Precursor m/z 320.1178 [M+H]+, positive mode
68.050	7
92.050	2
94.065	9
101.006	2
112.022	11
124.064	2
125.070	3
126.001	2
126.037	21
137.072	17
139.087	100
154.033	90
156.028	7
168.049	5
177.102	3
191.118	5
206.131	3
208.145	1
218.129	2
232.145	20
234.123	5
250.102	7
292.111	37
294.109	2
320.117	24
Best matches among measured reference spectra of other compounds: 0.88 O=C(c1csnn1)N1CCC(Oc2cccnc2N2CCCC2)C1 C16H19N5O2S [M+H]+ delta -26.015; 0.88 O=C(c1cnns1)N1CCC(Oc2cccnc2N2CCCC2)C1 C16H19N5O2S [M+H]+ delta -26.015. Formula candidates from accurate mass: C14H17N5O2S (+0.7 ppm), C14H14F5N3 (-0.8 ppm), C11H15F2N5O4 (+4.1 ppm), C7H20ClFN7O2P (+5.2 ppm); 52 CHNOPSFCl formulas within 10 ppm. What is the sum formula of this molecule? C14H17N5O2S. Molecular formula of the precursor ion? C14H18N5O2S+. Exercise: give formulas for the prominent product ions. 191.118 C11H15N2O+, 139.087 C7H11N2O+, 137.072 C7H9N2O+, 94.065 C6H8N+, 68.050 C4H6N+. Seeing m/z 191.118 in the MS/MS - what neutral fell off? C3H3N3OS. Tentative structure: CN(C)c1ncccc1OC1CCN(C(=O)c2cnns2)C1. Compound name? N,N-dimethyl-3-{[1-(1,2,3-thiadiazole-5-carbonyl)pyrrolidin-3-yl]oxy}pyridin-2-amine. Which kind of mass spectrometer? Bruker timsTOF Pro 2. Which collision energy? 20 eV. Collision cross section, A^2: 168.4.
